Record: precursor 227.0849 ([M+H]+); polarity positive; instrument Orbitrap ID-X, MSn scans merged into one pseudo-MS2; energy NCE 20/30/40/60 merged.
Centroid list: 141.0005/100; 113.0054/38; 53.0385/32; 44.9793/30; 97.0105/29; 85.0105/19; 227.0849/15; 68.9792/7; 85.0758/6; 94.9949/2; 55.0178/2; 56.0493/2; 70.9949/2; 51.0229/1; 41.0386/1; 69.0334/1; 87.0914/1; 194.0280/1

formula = C10H14N2O2S
fragments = 141.0005 C6H5O2S+; 113.0054 C5H5OS+; 53.0385 C4H5+
smiles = O=C(O)c1ccc(CN2CCNCC2)s1
name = 5-(piperazin-1-ylmethyl)thiophene-2-carboxylic acid
